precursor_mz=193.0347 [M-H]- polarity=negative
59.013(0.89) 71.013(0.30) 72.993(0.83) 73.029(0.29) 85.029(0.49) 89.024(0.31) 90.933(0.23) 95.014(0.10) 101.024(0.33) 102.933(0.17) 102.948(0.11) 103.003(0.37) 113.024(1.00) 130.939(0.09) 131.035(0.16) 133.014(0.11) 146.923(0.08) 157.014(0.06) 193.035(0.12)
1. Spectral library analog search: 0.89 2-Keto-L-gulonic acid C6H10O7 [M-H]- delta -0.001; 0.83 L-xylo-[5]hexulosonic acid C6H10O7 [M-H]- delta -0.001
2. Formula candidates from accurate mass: C7H9ClF2N2 (-1.3 ppm), C5H5F3N4O (+2.2 ppm), C6H10O7 (-3.5 ppm), C7H11FO3S (+3.5 ppm)
3. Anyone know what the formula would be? C6H10O7
4. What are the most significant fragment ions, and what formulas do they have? 113.024 C5H5O3-, 72.993 C2HO3-, 59.013 C2H3O2-
5. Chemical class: Organic oxygen compounds > Organooxygen compounds > Carbohydrates and carbohydrate conjugates
6. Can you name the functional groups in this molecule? carboxylic acid, alcohol
7. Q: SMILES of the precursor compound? O=C(O)C1OC(O)C(O)C(O)C1O
8. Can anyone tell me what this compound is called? D-GlcA
9. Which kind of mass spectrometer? Orbitrap ID-X
10. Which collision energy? 20% (normalized)
